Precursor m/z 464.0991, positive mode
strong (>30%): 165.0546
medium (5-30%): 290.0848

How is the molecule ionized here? [M+H]+. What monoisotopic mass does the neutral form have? 463.0923. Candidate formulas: C22H22FNO5S2 (-1.1 ppm), C14H24ClF2N5O4S2 (-1.7 ppm), C24H18ClN3O5 (-3.6 ppm), C15H14ClF4N9O2 (+5.0 ppm); 175 CHNOPSFCl formulas within 5 ppm. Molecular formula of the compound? C22H22FNO5S2. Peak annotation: 290.0848 C15H16NO3S+; 165.0546 C9H9O3+. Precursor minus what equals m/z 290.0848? C7H7FO2S. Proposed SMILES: COc1ccc(C(=O)NCC(c2cccs2)S(=O)(=O)c2ccc(F)c(C)c2)c(OC)c1. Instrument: Orbitrap ID-X. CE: NCE 20.
